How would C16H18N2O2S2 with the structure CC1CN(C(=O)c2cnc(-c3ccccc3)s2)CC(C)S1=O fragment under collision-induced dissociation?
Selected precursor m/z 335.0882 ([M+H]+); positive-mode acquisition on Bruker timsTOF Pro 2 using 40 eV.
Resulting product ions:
121.0107/11 160.0218/51[C9H6NS+] 161.0289/30[C9H7NS+] 162.0375/100[C9H8NS+] 188.0168/35[C10H6NOS+] 188.0524/18 189.0611/46 202.0689/10 206.0275/26 229.0435/20[C12H9N2OS+] 245.0745/71[C13H13N2OS+] 285.1058/11[C16H17N2OS+]
CCS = 177.5
